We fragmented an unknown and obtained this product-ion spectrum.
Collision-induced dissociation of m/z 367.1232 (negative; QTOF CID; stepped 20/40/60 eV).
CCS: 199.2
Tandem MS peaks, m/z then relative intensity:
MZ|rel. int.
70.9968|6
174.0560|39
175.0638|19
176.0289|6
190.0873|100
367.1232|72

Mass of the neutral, [M-H]- basis: 367.1232 + 1.0073 = 368.1305 Da
Formula: C19H20N4O2S, -0.6 ppm, RDBE 12 (one of 102 candidates at 10 ppm).
Explained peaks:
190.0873 C11H12NO2-, loss of C8H7N3S
176.0289 C8H6N3S-, loss of C11H13NO2
174.0560 C10H8NO2-, loss of C9H11N3S
Explained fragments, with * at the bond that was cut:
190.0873 *C(=O)Nc1cc(C(C)(C)C)ccc1O
176.0289 *c1sc(-c2ncccn2)nc1C
These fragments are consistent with N-(5-tert-butyl-2-hydroxyphenyl)-4-methyl-2-(pyrimidin-2-yl)-1,3-thiazole-5-carboxamide, C19H20N4O2S (Cc1nc(-c2ncccn2)sc1C(=O)Nc1cc(C(C)(C)C)ccc1O).
